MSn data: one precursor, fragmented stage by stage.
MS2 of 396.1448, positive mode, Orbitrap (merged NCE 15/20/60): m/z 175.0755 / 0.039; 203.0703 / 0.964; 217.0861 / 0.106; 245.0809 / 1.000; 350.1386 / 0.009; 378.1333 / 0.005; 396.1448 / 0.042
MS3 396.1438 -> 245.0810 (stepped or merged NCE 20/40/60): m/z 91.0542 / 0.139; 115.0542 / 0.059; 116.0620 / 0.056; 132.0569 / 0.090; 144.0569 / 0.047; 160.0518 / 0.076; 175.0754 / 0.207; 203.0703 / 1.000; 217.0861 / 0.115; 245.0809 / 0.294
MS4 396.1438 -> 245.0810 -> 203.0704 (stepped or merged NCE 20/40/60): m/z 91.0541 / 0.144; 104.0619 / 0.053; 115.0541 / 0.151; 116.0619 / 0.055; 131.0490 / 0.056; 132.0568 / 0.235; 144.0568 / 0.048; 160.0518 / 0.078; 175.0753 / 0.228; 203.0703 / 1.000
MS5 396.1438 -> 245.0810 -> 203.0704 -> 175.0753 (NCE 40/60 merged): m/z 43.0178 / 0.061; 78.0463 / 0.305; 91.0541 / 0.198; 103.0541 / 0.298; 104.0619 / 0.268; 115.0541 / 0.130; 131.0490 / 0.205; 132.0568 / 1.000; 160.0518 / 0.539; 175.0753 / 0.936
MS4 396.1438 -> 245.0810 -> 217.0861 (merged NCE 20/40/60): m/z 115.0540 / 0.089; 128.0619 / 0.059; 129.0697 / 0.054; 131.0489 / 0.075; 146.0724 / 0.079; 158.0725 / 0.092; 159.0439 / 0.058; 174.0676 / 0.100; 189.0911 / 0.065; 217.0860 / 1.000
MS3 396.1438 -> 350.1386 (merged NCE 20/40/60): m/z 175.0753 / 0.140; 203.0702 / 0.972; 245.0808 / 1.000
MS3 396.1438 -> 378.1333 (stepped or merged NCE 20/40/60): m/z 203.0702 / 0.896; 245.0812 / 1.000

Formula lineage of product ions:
C22H22NO6+ -(C8H9NO2)-> C14H13O4+ -(C2H2O)-> C12H11O3+ -(CO)-> C11H11O2+
C22H22NO6+ -(C8H9NO2)-> C14H13O4+ -(CO)-> C13H13O3+
C22H22NO6+ -(CH2O2)-> C21H20NO4+
C22H22NO6+ -(H2O)-> C22H20NO5+
Adduct: [M+H]+
Formula: C22H21NO6
Class: Organic acids and derivatives > Carboxylic acids and derivatives
Smiles: O=C(CCc1c(C)c2ccc(OC)cc2oc1=O)NC(C(=O)O)c1ccccc1
Name: 2-[3-(7-METHOXY-4-METHYL-2-OXO-2H-CHROMEN-3-YL)PROPANAMIDO]-2-PHENYLACETIC ACID
